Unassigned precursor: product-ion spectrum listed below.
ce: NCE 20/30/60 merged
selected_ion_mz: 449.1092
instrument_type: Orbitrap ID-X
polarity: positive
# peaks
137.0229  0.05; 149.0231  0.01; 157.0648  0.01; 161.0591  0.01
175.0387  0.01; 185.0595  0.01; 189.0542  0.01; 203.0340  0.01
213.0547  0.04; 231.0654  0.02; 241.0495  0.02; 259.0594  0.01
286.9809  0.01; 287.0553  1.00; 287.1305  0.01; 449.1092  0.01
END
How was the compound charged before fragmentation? [M]+
Predicted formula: C21H21O11+
Top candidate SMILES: OCC1OC(Oc2cc3c(O)cc(O)cc3[o+]c2-c2ccc(O)c(O)c2)C(O)C(O)C1O
